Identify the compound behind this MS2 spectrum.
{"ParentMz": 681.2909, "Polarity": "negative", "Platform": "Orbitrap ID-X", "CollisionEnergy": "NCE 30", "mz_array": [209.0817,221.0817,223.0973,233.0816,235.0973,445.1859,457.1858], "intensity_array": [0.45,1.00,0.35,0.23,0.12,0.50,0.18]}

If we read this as [M-H]-, the neutral should be 681.2909 + 1.0073 = 682.2982 Da.
Tolerance 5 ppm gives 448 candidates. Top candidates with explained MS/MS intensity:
C32H47ClN4O10 +0.2 ppm, 100%
C31H47N4O11P +0.4 ppm, 100%
C37H46O12 -1.1 ppm, 100%
Result: C37H46O12 (-1.1 ppm, RDBE 15). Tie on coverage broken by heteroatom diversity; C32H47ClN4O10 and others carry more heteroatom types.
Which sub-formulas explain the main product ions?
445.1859 C24H29O8-, loss of C13H16O4
233.0816 C13H13O4-, loss of C24H32O8
223.0973 C12H15O4-, loss of C25H30O8
221.0817 C12H13O4-, loss of C25H32O8
209.0817 C11H13O4-, loss of C26H32O8
Cleavage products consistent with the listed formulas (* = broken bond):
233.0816 *Cc1c(O)c(C*)c(O)c(C(=O)C(C)CC)c1O
Based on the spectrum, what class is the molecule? Diarylheptanoids / Linear diarylheptanoids
The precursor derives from Agrimol B (C37H46O12), SMILES c1(O)c(C)c(OC)c(C(=O)CCC)c(O)c1Cc1c(O)c(Cc2c(O)c(C)c(OC)c(C(=O)CCC)c2O)c(O)c(C(=O)C(C)CC)c1O.
